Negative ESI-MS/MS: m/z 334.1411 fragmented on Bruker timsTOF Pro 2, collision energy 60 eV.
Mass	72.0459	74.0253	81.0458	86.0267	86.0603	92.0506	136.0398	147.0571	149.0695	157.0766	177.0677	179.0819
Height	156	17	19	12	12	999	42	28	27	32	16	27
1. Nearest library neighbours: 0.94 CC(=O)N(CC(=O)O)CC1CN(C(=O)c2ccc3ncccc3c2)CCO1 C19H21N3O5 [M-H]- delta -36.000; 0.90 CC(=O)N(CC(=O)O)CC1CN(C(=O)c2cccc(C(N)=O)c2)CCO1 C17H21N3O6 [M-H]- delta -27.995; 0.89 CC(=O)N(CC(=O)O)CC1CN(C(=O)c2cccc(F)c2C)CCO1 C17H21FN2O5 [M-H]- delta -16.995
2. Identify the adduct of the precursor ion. [M-H]-
3. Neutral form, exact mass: 335.1481
4. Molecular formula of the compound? C16H21N3O5
5. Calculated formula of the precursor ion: C16H20N3O5-
6. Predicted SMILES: CC(=O)N(CC(=O)O)CC1CN(C(=O)c2cncc(C)c2)CCO1
